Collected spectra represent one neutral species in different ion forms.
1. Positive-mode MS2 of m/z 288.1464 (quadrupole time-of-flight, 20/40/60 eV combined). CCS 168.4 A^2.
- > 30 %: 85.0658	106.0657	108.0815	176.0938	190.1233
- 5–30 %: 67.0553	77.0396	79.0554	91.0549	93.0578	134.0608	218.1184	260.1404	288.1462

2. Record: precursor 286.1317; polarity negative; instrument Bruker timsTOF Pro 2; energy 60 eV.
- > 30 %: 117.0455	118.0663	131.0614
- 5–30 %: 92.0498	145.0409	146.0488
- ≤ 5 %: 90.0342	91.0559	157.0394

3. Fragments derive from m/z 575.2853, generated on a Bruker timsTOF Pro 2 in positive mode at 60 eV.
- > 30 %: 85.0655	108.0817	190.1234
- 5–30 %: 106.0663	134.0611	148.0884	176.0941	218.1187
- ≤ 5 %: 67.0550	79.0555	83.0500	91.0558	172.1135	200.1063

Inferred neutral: 287.1391 from 288.1464 as [M+H]+, 287.1390 from 286.1317 as [M-H]-, 287.1390 from 575.2853 as [2M+H]+
formula	C14H17N5O2
fragments	from the [M-H]- precursor, 118.0663 C8H8N-; 92.0498 C6H6N-; 91.0559 C7H7-; 90.0342 C6H4N-
smiles	[nH]1nnc(Cc2cccc(NC(=O)C3CCC(C)O3)c2)n1
